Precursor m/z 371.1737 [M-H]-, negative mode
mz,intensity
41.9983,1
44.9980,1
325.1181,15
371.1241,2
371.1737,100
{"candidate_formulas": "C12H21F5N8 (+0.1 ppm), C19H24N4O4 (+3.3 ppm), C19H32O3S2 (+4.5 ppm); 34 CHNOPSFCl formulas within 5 ppm", "formula": "C19H24N4O4", "rdbe": "10", "groups": "amide; pyrrolidine; pyrimidine", "smiles": "O=C(c1cc(=O)[nH]c(C2CC2)n1)N1CC2COCC2(C(=O)N2CCCC2)C1", "instrument": "Orbitrap ID-X", "collision_energy": "20% (normalized)"}
